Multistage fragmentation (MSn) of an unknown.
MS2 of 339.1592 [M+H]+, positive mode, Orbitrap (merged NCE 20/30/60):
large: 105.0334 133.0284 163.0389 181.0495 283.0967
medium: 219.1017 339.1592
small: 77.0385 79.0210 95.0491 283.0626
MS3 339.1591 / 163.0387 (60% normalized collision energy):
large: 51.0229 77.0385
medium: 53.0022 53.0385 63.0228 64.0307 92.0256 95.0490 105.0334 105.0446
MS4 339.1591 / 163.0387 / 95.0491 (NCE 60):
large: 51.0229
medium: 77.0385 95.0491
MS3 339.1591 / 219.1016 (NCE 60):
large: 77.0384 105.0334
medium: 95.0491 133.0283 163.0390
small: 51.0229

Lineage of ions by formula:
C21H23O4+, minus C12H16O gives C9H7O3+, minus C3O2 gives C6H7O+
C21H23O4+, minus C8H8O gives C13H15O3+
Anyone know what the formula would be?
C21H22O4
How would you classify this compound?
Linear 1,3-diarylpropanoids
Biosynthetic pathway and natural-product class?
Shikimates and Phenylpropanoids > Flavonoids
Name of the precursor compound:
4-Hydroxyderricin
Candidate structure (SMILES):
O(C)c1ccc(C(=O)C=Cc2ccc(O)cc2)c(O)c1CC=C(C)C
